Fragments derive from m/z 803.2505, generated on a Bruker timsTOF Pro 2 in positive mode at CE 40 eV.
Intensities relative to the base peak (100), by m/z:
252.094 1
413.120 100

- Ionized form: [2M+Na]+
- Elemental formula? C19H17F3N4O2
- Which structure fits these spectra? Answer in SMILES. CCn1cnnc1-c1cccc(NC(=O)COc2cccc(C(F)(F)F)c2)c1
